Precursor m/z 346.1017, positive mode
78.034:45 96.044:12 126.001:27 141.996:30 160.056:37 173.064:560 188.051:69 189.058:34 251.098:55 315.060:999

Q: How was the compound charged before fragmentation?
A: [M+H]+
Q: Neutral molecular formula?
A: C17H16FN3O2S
Q: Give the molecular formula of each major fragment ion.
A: 315.060 C16H12FN2O2S+, 160.056 C10H7FN+, 78.034 C5H4N+
Q: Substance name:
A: Vonoprazan
Q: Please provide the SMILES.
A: CNCc1cc(-c2ccccc2F)n(S(=O)(=O)c2cccnc2)c1
Q: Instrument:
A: Orbitrap ID-X
Q: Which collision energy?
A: 20% (normalized)
